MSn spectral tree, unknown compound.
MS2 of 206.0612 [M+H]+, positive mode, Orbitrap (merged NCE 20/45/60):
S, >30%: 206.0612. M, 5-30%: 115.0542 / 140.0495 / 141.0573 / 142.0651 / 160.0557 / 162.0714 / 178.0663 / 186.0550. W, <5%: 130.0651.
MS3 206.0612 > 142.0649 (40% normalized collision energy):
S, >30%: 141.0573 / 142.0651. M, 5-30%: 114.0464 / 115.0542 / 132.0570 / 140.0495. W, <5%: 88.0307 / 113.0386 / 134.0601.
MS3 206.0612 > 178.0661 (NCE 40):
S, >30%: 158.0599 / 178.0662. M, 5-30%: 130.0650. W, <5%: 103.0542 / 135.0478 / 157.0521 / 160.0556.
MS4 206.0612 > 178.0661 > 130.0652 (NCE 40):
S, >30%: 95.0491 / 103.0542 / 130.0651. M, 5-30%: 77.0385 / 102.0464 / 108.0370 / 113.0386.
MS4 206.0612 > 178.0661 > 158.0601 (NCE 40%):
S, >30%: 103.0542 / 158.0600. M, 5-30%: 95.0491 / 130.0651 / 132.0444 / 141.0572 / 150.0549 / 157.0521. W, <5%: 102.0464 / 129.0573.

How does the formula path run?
C11H9FNO2+ -(CHFO2)-> C10H8N+
C11H9FNO2+ -(CO)-> C10H9FNO+ -(CHFO)-> C9H8N+
C11H9FNO2+ -(CO)-> C10H9FNO+ -(FH)-> C10H8NO+
Formula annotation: C11H8FNO2. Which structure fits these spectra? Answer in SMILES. Cc1cc(F)c2ncc(C(=O)O)cc2c1. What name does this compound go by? 8-fluoro-6-methylquinoline-3-carboxylic acid.
